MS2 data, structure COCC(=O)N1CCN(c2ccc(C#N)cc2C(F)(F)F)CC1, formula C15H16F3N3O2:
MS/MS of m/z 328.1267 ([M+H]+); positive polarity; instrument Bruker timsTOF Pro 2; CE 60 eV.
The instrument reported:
mz,intensity
170.0220,999
197.0329,790
152.0312,312
177.0264,271
205.0576,238
173.0520,137
238.0601,119
193.0563,95
70.0651,83
125.0200,75
155.0617,73
253.0818,63
153.0454,62
179.0419,60
165.0467,55
82.0650,52
213.0639,50
83.0604,48
225.0645,47
98.0841,44
Collision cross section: 173.0
